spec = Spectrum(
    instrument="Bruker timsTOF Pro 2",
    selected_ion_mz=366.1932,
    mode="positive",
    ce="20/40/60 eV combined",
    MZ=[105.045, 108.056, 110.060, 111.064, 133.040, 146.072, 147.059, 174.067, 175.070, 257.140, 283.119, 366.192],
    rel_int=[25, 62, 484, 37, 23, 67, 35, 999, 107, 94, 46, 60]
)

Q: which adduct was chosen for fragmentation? [M+H]+
Enter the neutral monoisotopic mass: 365.1852
Deduce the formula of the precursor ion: C20H24N5O2+
Fragment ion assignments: 257.140 C14H17N4O+, 174.067 C9H8N3O+, 146.072 C8H8N3+, 110.060 C6H8NO+
What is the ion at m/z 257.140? C14H17N4O+
Which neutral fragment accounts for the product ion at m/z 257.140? C6H7NO
Which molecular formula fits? C20H23N5O2
Rings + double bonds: 12
Key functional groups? amide, pyridine, piperidine, pyrazole, pyrimidine
Enter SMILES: Cc1cc2ncc(C(=O)N3CCC(Oc4ccncc4C)CC3)c(C)n2n1
